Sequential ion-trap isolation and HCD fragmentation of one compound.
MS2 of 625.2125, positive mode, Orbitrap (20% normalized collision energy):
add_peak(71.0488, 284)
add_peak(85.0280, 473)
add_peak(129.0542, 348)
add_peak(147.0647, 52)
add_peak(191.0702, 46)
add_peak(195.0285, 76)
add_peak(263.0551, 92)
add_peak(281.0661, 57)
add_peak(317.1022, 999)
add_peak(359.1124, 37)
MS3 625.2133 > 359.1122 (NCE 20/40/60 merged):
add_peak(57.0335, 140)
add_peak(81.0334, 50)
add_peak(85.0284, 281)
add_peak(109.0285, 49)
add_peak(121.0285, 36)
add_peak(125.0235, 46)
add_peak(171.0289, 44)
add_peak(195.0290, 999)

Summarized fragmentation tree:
C29H37O15+ -(C10H18O8)-> C19H19O7+
{"adduct": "[M+H]+", "formula": "C29H36O15", "smiles": "COc1ccc(C=CC(=O)c2c(O)cc(OC3OC(COC4OC(C)C(O)C(O)C4O)C(O)C(O)C3O)cc2OC)cc1O", "name": "Hesperidin methylchalcone"}
